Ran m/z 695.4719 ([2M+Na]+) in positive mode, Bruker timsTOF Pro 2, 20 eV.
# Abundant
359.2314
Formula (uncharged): C19H32N2O3. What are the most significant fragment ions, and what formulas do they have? 359.2314 C19H32N2NaO3+.
